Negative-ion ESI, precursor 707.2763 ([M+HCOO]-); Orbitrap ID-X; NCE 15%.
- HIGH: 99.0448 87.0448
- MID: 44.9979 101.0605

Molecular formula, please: C30H46O16
Key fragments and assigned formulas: 101.0605 C5H9O2-; 99.0448 C5H7O2-; 87.0448 C4H7O2-; 44.9979 CHO2-
Into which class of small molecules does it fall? Lipids and lipid-like molecules > Saccharolipids
Compound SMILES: CC=C(C)C(=O)OC1C(OC2(COC(=O)CC(C)C)OC(COC(=O)C(C)C)C(OC(C)=O)C2O)OC(COC(C)=O)C(O)C1O
